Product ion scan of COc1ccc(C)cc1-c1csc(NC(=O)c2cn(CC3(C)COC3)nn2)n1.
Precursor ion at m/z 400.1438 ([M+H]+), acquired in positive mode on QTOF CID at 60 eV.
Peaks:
146.0641 = 477 / 163.0225 = 294 / 164.0302 = 835 / 189.0257 = 950 / 206.0526 = 341 / 218.0518 = 932 C9H8N5S+ / 232.0321 = 999 C9H6N5OS+ / 233.0757 = 296
CCS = 202.6
